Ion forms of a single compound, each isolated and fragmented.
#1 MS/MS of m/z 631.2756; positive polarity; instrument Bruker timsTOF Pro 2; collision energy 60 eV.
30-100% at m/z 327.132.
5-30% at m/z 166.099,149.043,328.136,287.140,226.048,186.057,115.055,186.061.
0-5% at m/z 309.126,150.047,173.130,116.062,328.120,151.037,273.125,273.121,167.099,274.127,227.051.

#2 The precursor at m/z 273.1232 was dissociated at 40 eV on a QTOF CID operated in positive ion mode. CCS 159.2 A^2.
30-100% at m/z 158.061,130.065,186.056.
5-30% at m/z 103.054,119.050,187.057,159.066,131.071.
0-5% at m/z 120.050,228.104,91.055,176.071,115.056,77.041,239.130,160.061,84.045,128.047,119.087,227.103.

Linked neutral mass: 304.1432 from 631.2756 as [2M+Na]+; 304.1421 from 273.1232 as [M+H-CH3OH]+
Formula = C16H20N2O4
Fragments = from the [M+H-CH3OH]+ precursor, 228.104 C14H14NO2+, 186.056 C11H8NO2+, 158.061 C10H8NO+, 130.065 C9H8N+, 91.055 C7H7+
Smiles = COCC(O)CN(C)C(=O)c1ncoc1-c1ccc(C)cc1
